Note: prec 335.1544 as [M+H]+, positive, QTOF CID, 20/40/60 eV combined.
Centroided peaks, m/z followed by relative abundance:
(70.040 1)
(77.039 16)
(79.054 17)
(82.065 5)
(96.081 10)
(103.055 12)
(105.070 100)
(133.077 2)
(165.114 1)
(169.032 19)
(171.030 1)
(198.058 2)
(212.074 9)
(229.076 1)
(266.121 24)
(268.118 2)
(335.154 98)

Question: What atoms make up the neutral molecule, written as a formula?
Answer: C16H22N4O2S
Question: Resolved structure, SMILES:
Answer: Cc1ccc(S(=O)(=O)N2CCCC(Cn3cncn3)C2)c(C)c1
